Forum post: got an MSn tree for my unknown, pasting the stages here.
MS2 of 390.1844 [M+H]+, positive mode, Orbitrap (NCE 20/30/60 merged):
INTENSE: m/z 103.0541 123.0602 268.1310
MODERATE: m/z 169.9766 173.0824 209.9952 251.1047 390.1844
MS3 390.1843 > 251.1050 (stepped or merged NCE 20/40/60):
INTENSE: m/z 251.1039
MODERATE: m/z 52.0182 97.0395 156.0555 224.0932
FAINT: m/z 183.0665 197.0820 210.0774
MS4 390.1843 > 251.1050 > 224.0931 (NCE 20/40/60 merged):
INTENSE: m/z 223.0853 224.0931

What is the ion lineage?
C21H21FN7+ -(C8H10FN)-> C13H11N6+ -(CHN)-> C12H10N5+
Q: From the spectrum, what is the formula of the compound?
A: C21H20FN7
Q: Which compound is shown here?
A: ilginatinib
Q: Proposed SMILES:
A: CC(Nc1cc(-c2cnn(C)c2)cc(Nc2cnccn2)n1)c1ccc(F)cc1
